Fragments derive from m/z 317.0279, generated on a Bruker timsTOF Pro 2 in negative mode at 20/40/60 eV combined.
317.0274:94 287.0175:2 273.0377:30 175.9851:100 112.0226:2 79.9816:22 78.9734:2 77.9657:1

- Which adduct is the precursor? [M-H]-
- Anyone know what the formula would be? C11H14N2O5S2
- Label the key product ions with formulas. 273.0377 C10H13N2O3S2-; 175.9851 C5H6NO2S2-; 79.9816 H2NO2S-
- What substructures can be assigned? carboxylic acid; amide; sulfonamide; pyrrolidine; thiophene
- Structure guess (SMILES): Cc1sc(C(=O)N2CCC(C(=O)O)C2)cc1S(N)(=O)=O
- Structure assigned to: 1-(5-methyl-4-sulfamoylthiophene-2-carbonyl)pyrrolidine-3-carboxylic acid
